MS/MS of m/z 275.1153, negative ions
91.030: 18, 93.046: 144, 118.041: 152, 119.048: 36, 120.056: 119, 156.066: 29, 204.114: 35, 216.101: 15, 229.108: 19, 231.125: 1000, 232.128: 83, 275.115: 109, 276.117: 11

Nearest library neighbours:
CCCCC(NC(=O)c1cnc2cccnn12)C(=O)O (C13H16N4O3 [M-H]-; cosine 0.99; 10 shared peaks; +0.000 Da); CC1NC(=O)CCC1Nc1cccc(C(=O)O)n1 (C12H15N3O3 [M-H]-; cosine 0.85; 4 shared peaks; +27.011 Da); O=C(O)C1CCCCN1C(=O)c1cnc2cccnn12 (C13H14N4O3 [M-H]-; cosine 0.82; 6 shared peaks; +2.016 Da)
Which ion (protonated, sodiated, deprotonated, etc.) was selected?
[M-H]-
State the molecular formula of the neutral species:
C13H16N4O3
Parent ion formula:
C13H15N4O3-
For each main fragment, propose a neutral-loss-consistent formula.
231.125 C12H15N4O-; 120.056 C6H6N3-; 118.041 C6H4N3-
Enter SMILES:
CC(C)CC(NC(=O)c1cnc2cccnn12)C(=O)O
Which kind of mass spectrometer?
Bruker timsTOF Pro 2
Energy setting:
stepped 20/40/60 eV
Collision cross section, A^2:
169.5
